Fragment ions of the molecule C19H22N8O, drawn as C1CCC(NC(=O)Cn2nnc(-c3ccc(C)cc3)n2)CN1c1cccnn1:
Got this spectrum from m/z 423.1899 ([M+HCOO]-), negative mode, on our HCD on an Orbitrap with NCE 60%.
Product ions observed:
116.051	100
44.998	62
131.061	36	C8H7N2-
159.068	13	C8H7N4-
41.998	5	CNO-
103.055	3
118.066	2
102.035	2
